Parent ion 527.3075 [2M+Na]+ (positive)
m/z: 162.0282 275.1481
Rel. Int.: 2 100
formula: C12H20N4O2
smiles: Cc1noc(CNC(=O)N(C)C2CCCCC2)n1
instrument: Bruker timsTOF Pro 2
collision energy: 40 eV
ccs: 224.8
